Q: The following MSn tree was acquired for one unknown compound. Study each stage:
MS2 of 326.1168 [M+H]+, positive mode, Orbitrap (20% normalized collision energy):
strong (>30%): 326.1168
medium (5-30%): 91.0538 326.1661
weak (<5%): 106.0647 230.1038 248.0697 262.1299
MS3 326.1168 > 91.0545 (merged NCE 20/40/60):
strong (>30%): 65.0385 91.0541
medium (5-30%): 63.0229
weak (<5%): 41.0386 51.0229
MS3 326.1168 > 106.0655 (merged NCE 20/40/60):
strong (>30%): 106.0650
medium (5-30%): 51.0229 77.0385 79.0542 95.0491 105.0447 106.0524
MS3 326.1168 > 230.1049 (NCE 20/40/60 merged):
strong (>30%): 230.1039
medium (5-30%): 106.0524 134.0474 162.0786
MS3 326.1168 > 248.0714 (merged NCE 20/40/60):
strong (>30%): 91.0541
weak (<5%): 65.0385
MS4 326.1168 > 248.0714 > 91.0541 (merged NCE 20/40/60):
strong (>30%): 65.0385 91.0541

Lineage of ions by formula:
C17H17ClN5+ -(C10H10ClN5)-> C7H7+
C17H17ClN5+ -(C10H9ClN4)-> C7H8N+
C17H17ClN5+ -(C6H6)-> C11H11ClN5+ -(C4H4ClN5)-> C7H7+
Question: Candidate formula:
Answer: C17H16ClN5
Question: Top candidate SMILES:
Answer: Clc1nc(NCc2ccccc2)nc(NCc2ccccc2)n1
